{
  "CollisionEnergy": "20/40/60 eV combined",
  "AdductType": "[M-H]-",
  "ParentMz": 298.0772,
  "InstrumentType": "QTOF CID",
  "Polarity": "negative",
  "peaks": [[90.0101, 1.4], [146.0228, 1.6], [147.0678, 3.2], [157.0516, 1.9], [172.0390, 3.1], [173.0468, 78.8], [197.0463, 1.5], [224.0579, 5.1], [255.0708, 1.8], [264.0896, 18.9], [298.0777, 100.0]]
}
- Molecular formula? C14H13N5OS
- In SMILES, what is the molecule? N#Cc1c(C2CC2)n[nH]c1NC(=O)c1csc(C2CC2)n1
